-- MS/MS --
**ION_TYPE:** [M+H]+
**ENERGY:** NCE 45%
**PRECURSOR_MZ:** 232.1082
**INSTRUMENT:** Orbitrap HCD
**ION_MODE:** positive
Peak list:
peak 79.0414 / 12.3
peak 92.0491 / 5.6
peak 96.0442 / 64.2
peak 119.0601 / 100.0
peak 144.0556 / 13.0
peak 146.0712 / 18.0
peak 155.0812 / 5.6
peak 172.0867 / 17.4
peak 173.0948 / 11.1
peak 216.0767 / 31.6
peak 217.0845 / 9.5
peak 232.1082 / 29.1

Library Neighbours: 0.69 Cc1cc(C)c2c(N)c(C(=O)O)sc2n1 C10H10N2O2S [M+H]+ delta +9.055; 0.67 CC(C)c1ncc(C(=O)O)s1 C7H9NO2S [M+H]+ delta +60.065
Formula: C12H13N3O2
Smiles: CC(C)c1cc(C(=O)O)nn1-c1ccncc1
